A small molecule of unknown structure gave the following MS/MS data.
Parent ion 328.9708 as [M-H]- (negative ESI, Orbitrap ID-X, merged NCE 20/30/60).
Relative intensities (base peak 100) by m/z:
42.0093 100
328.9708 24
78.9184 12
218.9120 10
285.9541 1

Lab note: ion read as [M-H]-, so M = 328.9708 + 1.0073 = 329.9781 Da.
Allowing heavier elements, C10H11BrN4O2S fits at -1.6 ppm (RDBE 7).
Diagnostic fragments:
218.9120 C6H4BrO2S-, loss of C4H6N4
78.9184 Br-, loss of C10H10N4O2S; bromide
Substructure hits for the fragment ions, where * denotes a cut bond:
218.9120 *S(=O)(=O)c1ccc(Br)cc1
All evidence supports C10H11BrN4O2S with the connectivity CC(c1nnnn1C)S(=O)(=O)c1ccc(Br)cc1.
